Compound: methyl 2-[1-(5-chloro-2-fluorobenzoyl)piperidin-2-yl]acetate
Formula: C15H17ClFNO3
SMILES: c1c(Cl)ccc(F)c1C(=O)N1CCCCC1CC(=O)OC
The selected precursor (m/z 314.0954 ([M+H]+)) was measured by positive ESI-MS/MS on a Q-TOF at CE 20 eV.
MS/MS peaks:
strong (>30%): 240.059 282.070
medium (5-30%): 156.986 314.096
Ion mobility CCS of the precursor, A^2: 166.2
